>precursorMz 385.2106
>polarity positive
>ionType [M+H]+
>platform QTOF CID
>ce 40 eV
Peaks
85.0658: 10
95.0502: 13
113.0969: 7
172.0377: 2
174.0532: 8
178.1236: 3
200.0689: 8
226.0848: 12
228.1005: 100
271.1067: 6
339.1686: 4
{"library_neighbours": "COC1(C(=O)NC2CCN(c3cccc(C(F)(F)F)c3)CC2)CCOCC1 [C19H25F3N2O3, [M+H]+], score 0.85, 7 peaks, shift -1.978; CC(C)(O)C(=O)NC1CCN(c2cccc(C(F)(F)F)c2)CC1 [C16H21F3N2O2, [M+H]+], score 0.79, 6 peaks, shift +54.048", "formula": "C20H27F3N2O2", "fragments": "339.1686 C18H22F3N2O+, 271.1067 C13H14F3N2O+, 228.1005 C12H13F3N+, 226.0848 C12H11F3N+, 200.0689 C10H9F3N+, 174.0532 C8H7F3N+, 113.0969 C7H13O+, 85.0658 C5H9O+", "smiles": "CCOC1(C(=O)NC2CCN(c3cccc(C(F)(F)F)c3)CC2)CCCC1"}
